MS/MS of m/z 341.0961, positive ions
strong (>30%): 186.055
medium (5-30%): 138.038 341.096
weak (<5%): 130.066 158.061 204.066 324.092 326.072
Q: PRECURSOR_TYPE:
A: [M+H]+
Q: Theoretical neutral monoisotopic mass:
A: 340.0882
Q: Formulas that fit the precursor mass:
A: C13H19F2O6P (+0.3 ppm), C18H16N2O3S (+1.9 ppm), C9H19F3N2O6S (-8.1 ppm); 96 CHNOPSFCl formulas within 10 ppm
Q: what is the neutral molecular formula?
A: C18H16N2O3S
Q: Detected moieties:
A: amide; benzene ring
Q: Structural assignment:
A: Cc1ccc(-c2ocnc2C(=O)Nc2ccc(S(C)=O)cc2)cc1
Q: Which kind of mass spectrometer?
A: Bruker timsTOF Pro 2
Q: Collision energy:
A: 20 eV
Q: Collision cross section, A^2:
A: 189.7
